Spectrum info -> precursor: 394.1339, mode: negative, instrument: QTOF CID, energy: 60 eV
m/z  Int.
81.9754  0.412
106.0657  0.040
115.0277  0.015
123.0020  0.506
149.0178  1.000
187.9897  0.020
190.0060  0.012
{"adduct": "[M-H]-", "candidate_formulas": "C20H21N5O2S (-1.1 ppm), C12H23ClFN9OS (-1.8 ppm), C12H20ClF2N9O2 (+3.9 ppm); 127 CHNOPSFCl formulas within 10 ppm", "formula": "C20H21N5O2S", "smiles": "Cc1cccc(NC(=O)N2CCN(C(=O)c3cnc4snc(C)c4c3)CC2)c1", "name": "4-{3-methyl-[1,2]thiazolo[5,4-b]pyridine-5-carbonyl}-N-(3-methylphenyl)piperazine-1-carboxamide"}
